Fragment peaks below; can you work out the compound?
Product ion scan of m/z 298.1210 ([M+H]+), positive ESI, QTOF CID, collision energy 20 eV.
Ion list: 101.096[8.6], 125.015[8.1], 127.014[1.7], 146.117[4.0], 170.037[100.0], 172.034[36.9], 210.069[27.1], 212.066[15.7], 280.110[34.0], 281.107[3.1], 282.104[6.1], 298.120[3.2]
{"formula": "C15H20ClNO3", "smiles": "CC(C)(NC(=O)Cc1cccc(Cl)c1)C(C)(C)C(=O)O"}
